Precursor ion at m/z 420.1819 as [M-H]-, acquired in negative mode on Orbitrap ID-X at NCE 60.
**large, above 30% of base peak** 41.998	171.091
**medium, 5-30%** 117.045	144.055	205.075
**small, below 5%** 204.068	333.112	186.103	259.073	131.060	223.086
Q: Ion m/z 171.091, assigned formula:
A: C11H11N2-
Q: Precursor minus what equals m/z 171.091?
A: C15H11N3O
Q: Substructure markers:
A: 41.998 = cyanate
Q: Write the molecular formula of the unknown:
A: C26H23N5O
Q: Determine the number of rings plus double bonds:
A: 18
Q: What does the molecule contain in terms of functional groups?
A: amide; benzene ring; pyridine; imidazole
Q: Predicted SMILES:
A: c1ncccc1-c1cc(C(=O)NC(c2nc3ccccc3[nH]2)C(C)C)c2ccccc2n1
